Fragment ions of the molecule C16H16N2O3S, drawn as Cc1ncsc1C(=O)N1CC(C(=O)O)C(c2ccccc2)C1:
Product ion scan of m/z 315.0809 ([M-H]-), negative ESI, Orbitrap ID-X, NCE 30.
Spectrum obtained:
strong (>30%): 98.006 117.071
medium (5-30%): 41.998 70.996 141.012
weak (<5%): 271.091 315.081
